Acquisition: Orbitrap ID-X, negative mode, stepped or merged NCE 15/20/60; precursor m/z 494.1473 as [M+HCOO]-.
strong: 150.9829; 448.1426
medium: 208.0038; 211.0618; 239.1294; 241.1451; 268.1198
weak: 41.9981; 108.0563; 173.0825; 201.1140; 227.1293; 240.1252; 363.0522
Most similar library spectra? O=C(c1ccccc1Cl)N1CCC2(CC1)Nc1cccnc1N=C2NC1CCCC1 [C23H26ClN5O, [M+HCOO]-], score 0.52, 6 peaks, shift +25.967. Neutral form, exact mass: 449.1497. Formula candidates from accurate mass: C19H25ClN7O2P (-1.1 ppm), C21H22F3N5OS (-1.4 ppm), C19H29Cl2F4NO2 (-4.6 ppm); 110 CHNOPSFCl formulas within 5 ppm. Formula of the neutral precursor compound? C21H22F3N5OS. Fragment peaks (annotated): 448.1426 C21H21F3N5OS-, 268.1198 C14H14N5O-, 241.1451 C14H17N4-, 211.0618 C11H7N4O-, 150.9829 C5H2F3S-. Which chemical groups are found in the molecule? amide; pyridine; pyrrolidine; thiophene; trifluoromethyl. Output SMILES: O=C(c1ccc(C(F)(F)F)s1)N1CCC2(C1)Nc1cccnc1N=C2NC1CCCC1.
